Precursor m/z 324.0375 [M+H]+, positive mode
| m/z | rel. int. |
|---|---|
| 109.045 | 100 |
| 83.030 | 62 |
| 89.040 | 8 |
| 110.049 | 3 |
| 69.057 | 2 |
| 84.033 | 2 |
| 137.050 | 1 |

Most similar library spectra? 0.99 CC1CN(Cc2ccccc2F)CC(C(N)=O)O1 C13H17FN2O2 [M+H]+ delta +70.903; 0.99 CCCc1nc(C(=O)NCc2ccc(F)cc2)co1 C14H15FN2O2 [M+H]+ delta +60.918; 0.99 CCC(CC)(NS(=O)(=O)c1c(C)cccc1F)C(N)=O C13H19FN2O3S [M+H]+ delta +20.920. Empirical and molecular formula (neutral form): C11H14FNO5S2. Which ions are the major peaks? 109.045 C7H6F+. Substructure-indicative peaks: 109.045 = fluorobenzyl. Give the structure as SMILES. Cc1cc(F)cc(S(=O)(=O)NC2CS(=O)(=O)CC2O)c1. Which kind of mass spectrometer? Bruker timsTOF Pro 2. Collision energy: 60 eV. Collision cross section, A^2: 176.8.
